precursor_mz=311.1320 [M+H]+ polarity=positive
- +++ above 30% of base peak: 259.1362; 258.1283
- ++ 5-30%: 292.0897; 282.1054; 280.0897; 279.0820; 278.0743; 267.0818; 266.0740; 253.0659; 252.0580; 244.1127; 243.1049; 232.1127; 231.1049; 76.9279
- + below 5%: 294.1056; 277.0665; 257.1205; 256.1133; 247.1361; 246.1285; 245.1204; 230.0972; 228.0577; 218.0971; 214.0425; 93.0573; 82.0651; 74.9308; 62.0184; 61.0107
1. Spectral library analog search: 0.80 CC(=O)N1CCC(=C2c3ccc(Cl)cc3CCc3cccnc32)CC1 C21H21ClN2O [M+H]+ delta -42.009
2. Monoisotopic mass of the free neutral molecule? 310.1237
3. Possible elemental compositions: C16H20ClFN2O (-0.3 ppm), C6H18ClF3N8O (+1.0 ppm), C19H19ClN2 (+3.4 ppm), C14H24F2OS2 (+3.4 ppm); 17 CHNOPSFCl formulas within 5 ppm
4. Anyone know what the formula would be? C19H19ClN2
5. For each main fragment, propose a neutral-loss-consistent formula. 267.0818 C17H14ClN+, 259.1362 C19H17N+, 258.1283 C19H16N+
6. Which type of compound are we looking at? Organoheterocyclic compounds / Benzocycloheptapyridines
7. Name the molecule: Desloratadine
8. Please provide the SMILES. Clc1ccc2c(c1)CCc1cccnc1C2=C1CCNCC1
9. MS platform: Orbitrap ID-X
10. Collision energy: NCE 60
